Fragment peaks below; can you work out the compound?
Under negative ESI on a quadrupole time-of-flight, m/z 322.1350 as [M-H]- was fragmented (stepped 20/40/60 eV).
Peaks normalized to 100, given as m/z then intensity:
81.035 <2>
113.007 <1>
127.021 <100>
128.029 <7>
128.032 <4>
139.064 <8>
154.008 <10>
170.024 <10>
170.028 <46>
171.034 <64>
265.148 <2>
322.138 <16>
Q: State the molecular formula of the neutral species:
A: C14H21N5O2S
Q: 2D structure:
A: n1cc(C(C)(C)C)oc1C(C)Sc1nnc(C)n1CC(N)=O
